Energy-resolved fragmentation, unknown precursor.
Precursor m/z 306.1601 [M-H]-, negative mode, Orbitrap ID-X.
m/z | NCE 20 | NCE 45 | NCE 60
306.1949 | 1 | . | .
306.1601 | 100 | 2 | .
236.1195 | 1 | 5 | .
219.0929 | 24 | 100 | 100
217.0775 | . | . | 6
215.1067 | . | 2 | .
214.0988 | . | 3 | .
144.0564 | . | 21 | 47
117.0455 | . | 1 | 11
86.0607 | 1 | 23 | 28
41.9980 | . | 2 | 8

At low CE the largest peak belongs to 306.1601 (C19H20N3O-); by high CE, 219.0929 (C15H11N2-) is largest.
Q: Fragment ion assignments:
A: 219.0929 C15H11N2-, 144.0564 C8H6N3-, 117.0455 C7H5N2-, 86.0607 C4H8NO-
Q: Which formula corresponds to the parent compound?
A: C19H21N3O
Q: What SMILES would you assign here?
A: CC(C)C(=O)NC(Cc1ccccc1)c1nc2ccccc2[nH]1
